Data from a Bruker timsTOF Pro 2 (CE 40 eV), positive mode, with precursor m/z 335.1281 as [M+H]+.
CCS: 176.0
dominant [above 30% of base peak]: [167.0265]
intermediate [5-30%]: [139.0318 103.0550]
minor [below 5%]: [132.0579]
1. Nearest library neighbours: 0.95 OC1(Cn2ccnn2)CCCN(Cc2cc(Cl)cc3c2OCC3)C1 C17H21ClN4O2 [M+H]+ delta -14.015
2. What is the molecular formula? C16H19ClN4O2
3. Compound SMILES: OC1(Cn2ccnn2)CCN(Cc2cc(Cl)cc3c2OCC3)C1
